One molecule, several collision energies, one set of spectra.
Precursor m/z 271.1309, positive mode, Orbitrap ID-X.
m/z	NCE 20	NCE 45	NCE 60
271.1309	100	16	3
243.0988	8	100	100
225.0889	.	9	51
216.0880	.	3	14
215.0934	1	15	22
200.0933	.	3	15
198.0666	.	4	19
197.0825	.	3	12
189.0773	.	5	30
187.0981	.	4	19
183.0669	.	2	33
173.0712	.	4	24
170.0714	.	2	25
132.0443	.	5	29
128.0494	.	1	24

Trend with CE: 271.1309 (C13H15N6O+) dominant early, 243.0988 (C11H11N6O+) dominant late.
{"adduct": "[M+H]+", "fragments": "243.0988 C11H11N6O+; 225.0889 C11H9N6+; 200.0933 C10H10N5+; 189.0773 C9H9N4O+; 187.0981 C10H11N4+; 183.0669 C10H7N4+; 173.0712 C10H9N2O+; 170.0714 C10H8N3+", "formula": "C13H14N6O", "smiles": "CCn1c(=O)c(-c2ccn[nH]2)cc2c(C)nc(N)nc21", "name": "voxtalisib"}
